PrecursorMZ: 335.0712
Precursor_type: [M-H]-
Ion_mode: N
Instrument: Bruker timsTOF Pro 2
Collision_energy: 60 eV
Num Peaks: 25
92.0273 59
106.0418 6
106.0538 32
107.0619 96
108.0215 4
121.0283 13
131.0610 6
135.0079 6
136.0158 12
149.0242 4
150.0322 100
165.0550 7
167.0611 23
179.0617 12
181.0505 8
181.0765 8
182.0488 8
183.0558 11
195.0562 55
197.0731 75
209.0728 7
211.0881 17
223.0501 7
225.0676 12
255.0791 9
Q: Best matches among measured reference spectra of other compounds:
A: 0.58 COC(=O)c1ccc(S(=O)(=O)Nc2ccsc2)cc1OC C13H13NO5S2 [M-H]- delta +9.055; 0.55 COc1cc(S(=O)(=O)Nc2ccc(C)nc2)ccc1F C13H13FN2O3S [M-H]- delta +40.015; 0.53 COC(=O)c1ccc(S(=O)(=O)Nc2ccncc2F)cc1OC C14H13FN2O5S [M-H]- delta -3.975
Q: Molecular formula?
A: C15H16N2O5S
Q: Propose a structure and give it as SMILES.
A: COC(=O)c1ccc(S(=O)(=O)Nc2ccncc2C)cc1OC
